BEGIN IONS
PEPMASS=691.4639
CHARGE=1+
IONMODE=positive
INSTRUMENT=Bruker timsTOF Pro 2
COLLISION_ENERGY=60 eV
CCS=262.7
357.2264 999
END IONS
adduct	[2M+Na]+
formula	C18H30N4O2
